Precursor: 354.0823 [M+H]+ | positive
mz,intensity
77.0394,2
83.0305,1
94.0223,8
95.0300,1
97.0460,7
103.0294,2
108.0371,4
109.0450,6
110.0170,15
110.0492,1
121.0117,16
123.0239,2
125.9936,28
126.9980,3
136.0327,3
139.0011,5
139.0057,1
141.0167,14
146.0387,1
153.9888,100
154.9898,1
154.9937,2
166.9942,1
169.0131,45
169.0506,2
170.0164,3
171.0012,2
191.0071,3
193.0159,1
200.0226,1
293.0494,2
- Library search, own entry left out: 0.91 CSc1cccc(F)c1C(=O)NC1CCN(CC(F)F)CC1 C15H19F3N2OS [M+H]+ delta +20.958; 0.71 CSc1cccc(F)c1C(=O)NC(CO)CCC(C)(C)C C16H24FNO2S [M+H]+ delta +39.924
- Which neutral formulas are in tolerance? C17H12FN5OS (+1.0 ppm), C13H15ClF3N3O3 (-1.1 ppm), C14H19ClF2NO3P (-2.5 ppm); 107 CHNOPSFCl formulas within 10 ppm
- So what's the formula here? C17H12FN5OS
- Structurally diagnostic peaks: 109.0450 = fluorobenzyl
- Resolved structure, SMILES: CSc1cccc(F)c1C(=O)Nc1cnn(-c2ncccc2C#N)c1
- Identity: N-[1-(3-cyanopyridin-2-yl)-1H-pyrazol-4-yl]-2-fluoro-6-(methylsulfanyl)benzamide
- Instrument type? Bruker timsTOF Pro 2
- CE: 60 eV
- CCS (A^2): 184.5
